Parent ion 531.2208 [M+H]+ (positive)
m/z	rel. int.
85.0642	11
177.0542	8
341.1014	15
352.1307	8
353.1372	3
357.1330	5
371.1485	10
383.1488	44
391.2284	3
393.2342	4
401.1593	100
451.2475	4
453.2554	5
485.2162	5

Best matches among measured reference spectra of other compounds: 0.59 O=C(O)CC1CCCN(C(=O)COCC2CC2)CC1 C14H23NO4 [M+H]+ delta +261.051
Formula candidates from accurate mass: C25H26N10O4 (-0.6 ppm), C21H37ClF2N4O5S (-1.1 ppm), C34H36Cl2O (-1.5 ppm), C23H35ClN4O8 (-1.5 ppm), C28H34O10 (-3.2 ppm); 211 CHNOPSFCl formulas within 5 ppm
Identify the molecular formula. C28H34O10
Main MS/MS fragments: 401.1593 C22H25O7+, 383.1488 C22H23O6+, 85.0642 C5H9O+
How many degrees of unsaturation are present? 12
Top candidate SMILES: COc1cc2c(c(OC)c1OC)-c1c3cc4c(c1OCC(C)C(C)(O)C(=O)OC2C(C)(O)C(C)C3)OCO4
Identity: Gomisin D
Genus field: Schisandra
Which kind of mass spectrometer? Orbitrap ID-X
Collision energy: NCE 20%
